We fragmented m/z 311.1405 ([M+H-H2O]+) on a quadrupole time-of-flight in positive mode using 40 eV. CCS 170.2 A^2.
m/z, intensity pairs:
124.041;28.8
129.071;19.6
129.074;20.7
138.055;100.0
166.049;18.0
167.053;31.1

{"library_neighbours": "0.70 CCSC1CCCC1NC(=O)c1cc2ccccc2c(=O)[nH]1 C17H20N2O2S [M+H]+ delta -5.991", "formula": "C18H20N2O4", "fragments": "138.055 C7H8NO2+, 129.071 C10H9+, 124.041 C6H6NO2+", "smiles": "Cc1cc(O)cc(=O)n1CC(=O)NC1c2ccccc2CCC1O"}
